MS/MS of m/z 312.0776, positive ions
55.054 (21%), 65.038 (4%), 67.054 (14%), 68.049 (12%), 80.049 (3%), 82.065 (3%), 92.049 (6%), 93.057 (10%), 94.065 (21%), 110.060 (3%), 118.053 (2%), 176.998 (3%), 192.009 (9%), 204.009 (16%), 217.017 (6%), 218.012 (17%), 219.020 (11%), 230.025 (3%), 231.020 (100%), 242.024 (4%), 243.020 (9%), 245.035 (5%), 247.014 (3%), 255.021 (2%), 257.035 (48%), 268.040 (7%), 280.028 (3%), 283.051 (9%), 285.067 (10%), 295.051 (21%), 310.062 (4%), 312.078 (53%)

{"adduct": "[M+H]+", "neutral_mass": "311.0704", "formula": "C14H12F3N3S", "rdbe": "9", "smiles": "N#CC1CCN(c2nc3ccc(C(F)(F)F)cc3s2)CC1", "instrument": "Orbitrap ID-X", "collision_energy": "NCE 60%"}
